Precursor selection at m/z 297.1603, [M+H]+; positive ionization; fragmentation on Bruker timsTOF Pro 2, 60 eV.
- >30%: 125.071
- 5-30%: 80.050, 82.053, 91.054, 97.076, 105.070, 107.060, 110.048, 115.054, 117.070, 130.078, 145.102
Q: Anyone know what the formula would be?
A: C18H20N2O2
Q: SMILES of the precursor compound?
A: Cn1cccc(NC(=O)Cc2ccc3c(c2)CCCC3)c1=O
